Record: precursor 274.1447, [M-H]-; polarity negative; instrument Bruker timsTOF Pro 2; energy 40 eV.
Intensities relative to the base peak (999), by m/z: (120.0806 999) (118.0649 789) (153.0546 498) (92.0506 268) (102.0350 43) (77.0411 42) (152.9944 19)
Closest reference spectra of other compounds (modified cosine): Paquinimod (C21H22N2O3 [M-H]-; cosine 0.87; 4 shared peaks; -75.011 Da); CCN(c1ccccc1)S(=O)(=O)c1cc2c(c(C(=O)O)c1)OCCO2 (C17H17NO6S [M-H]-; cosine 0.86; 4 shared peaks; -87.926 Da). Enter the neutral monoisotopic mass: 275.1521. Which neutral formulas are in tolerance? C16H21NO3 (-0.6 ppm), C11H22ClN5O (+2.5 ppm), C9H21N7OS (-3.1 ppm), C13H22FNO4 (-4.8 ppm); 11 CHNOPSFCl formulas within 10 ppm. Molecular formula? C16H21NO3. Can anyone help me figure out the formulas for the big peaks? 153.0546 C8H9O3-; 120.0806 C8H10N-; 118.0649 C8H8N-. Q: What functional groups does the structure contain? carboxylic acid; amide; benzene ring. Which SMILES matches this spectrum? CCN(C(=O)C1CCC(C(=O)O)CC1)c1ccccc1.
